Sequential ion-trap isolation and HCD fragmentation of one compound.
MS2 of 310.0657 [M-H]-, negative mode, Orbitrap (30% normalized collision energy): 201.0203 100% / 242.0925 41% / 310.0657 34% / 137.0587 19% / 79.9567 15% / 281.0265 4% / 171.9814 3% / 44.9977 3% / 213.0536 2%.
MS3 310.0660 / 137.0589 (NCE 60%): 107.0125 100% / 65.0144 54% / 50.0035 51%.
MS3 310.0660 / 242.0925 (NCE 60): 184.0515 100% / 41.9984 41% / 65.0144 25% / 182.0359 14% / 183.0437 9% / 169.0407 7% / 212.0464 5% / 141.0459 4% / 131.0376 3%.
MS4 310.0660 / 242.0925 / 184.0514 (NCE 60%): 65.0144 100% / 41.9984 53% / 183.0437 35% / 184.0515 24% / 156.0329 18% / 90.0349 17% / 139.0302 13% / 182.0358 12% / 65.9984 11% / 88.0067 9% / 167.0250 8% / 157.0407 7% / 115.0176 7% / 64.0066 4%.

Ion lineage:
C13H13FN3O3S-, minus C7H6FO2S gives C6H7N3O-
Question: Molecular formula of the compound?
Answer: C13H14FN3O3S
Question: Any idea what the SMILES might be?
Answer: CCOc1ncc(NS(=O)(=O)Cc2ccccc2F)cn1
